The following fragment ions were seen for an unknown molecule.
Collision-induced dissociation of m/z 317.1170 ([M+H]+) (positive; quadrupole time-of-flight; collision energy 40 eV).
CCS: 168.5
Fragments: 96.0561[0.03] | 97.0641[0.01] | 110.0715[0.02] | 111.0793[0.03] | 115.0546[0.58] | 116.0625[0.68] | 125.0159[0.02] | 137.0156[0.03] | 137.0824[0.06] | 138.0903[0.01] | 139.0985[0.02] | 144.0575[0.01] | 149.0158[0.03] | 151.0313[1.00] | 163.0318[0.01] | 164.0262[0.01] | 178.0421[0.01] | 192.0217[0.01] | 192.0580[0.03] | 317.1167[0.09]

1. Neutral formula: C16H17ClN4O
2. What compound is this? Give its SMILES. Cc1nnc2n1CCN(C(=O)C1(c3ccc(Cl)cc3)CC1)C2
